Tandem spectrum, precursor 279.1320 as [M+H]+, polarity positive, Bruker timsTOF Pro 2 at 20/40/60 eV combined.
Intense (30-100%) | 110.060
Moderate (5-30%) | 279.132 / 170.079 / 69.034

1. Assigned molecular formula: C12H17F3N2O2
2. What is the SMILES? Cc1nc(CN2CCCC(O)(C(F)(F)F)C2)c(C)o1
